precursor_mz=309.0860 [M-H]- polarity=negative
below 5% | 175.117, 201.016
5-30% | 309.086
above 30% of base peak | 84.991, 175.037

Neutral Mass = 310.0929
Candidate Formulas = C15H13F3N2O2 (+1.2 ppm), C11H23N2O2PS2 (-1.9 ppm), C10H14N8O2S (-8.9 ppm); 60 CHNOPSFCl formulas within 10 ppm
Formula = C15H13F3N2O2
Fragments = 175.037 C8H6F3O-; 84.991 CF3O-
Smiles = Cc1ccncc1NC(=O)Cc1cccc(OC(F)(F)F)c1
Instrument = Bruker timsTOF Pro 2
Collision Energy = 20 eV
Ccs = 169.0
